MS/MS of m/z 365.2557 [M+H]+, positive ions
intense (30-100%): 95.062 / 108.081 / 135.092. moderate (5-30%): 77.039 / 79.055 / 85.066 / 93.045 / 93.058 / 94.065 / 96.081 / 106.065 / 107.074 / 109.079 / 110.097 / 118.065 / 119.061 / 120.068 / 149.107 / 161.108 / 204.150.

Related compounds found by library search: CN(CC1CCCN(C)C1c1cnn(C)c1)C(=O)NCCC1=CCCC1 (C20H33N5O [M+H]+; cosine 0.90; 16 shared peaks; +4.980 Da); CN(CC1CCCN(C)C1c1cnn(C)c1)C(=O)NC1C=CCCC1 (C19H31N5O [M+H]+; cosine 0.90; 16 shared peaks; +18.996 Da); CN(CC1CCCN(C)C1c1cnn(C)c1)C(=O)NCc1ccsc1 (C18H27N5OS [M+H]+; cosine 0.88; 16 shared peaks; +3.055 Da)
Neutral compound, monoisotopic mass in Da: 364.2474
Top-ranked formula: C19H32N4O3
Product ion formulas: 135.092 C8H11N2+, 108.081 C7H10N+, 95.062 C5H7N2+
Structural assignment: C1CCOC1COCC(=O)N(C)CC1CCCN(C)C1c1cnn(C)c1
Instrument: Bruker timsTOF Pro 2
CE: 60 eV
Collision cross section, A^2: 183.4
